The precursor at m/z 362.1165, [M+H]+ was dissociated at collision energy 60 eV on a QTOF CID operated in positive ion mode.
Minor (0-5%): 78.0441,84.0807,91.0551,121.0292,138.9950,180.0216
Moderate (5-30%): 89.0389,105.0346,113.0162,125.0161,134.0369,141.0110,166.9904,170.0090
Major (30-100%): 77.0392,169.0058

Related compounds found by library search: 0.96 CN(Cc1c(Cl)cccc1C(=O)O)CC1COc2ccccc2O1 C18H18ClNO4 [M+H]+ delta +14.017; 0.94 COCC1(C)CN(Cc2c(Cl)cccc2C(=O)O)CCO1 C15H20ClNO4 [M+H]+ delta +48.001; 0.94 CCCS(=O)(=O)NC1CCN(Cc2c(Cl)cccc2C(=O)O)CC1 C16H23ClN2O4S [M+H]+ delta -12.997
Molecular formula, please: C19H20ClNO4
Q: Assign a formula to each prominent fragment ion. 169.0058 C8H6ClO2+, 166.9904 C8H4ClO2+, 141.0110 C7H6ClO+, 125.0161 C7H6Cl+, 113.0162 C6H6Cl+, 105.0346 C7H5O+, 89.0389 C7H5+, 77.0392 C6H5+
Any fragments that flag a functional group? 125.0161 = chlorobenzyl; 105.0346 = benzoyl; 91.0551 = benzyl/tropylium; 77.0392 = phenyl
Substructure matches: carboxylic acid; tertiary amine; benzene ring; aryl chloride
Output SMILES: CCN(Cc1c(Cl)cccc1C(=O)O)CC1COc2ccccc2O1
Name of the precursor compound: 3-chloro-2-({[(2,3-dihydro-1,4-benzodioxin-2-yl)methyl](ethyl)amino}methyl)benzoic acid
